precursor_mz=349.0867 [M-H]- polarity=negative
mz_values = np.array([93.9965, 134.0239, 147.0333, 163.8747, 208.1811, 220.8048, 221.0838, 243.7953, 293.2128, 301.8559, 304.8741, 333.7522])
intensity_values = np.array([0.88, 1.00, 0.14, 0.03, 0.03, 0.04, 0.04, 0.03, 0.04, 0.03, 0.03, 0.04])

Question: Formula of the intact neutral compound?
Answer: C16H18N2O5S
Question: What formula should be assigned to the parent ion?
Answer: C16H17N2O5S-
Question: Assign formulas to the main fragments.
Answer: 147.0333 C8H5NO2-; 134.0239 C7H4NO2-; 93.9965 CH4NO2S-
Question: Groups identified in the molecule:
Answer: amide; sulfonamide; benzene ring; furan
Question: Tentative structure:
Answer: CNS(=O)(=O)c1cc(C(=O)Nc2ccccc2OCC2CC2)co1
Question: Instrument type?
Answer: Bruker timsTOF Pro 2
Question: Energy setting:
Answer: 60 eV
Question: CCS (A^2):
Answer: 188.4
